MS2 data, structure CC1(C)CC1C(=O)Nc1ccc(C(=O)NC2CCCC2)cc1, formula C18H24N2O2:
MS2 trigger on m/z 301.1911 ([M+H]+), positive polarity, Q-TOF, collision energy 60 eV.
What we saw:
77.0398 9 C6H5+
92.0507 39 C6H6N+
94.0661 28 C6H8N+
97.0656 7 C6H9O+
119.0610 3 C7H7N2+
120.0451 100 C7H6NO+
121.0289 3
137.0716 3 C7H9N2O+
CCS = 187.2
